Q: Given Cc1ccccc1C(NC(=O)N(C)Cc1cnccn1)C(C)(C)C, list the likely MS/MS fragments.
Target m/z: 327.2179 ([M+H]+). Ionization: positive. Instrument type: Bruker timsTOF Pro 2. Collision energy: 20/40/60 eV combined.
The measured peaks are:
79.0555=2; 81.0456=16; 91.0549=2; 93.0453=15; 103.0548=2; 105.0703=40; 119.0861=15; 124.0875=100; 161.1330=10; 167.0934=3
